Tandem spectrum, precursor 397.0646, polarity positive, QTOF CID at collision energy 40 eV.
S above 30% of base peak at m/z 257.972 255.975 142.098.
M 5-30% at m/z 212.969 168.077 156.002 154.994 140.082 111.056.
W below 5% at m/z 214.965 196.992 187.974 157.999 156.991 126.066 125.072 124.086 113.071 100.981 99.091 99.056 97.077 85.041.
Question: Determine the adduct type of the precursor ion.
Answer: [M+H]+
Question: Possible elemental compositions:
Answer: C15H14ClFN6O2S (+0.4 ppm), C14H13ClN6O6 (-3.0 ppm), C25H10F2O3 (-6.3 ppm), C11H18ClN6O4PS (+9.3 ppm); 234 CHNOPSFCl formulas within 10 ppm
Question: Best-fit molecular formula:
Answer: C15H14ClFN6O2S
Question: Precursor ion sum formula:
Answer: C15H15ClFN6O2S+
Question: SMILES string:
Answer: s1c(NC(=O)N2CCN3C(=O)NCC3C2)nnc1-c1ccc(Cl)cc1F
